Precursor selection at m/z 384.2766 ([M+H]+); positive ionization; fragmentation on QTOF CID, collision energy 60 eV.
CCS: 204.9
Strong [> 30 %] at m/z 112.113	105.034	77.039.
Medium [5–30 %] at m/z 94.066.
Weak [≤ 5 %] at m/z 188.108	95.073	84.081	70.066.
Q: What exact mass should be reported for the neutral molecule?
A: 383.2685
Q: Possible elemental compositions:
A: C22H33N5O (+2.1 ppm), C20H38N3O2P (-2.2 ppm), C18H38FNO6 (+2.6 ppm), C16H35F2N5O3 (-3.8 ppm), C17H33F4N5 (+5.5 ppm); 20 CHNOPSFCl formulas within 10 ppm
Q: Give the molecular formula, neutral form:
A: C22H33N5O
Q: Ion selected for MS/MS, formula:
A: C22H34N5O+
Q: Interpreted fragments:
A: 112.113 C7H14N+; 105.034 C7H5O+; 94.066 C6H8N+; 77.039 C6H5+
Q: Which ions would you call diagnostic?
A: 105.034 = benzoyl; 84.081 = tetrahydropyridinium (piperidine type); 77.039 = phenyl
Q: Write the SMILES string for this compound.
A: CCCN(Cc1cn(C(C)(C)C)nn1)C1CCN(C(=O)c2ccccc2)CC1
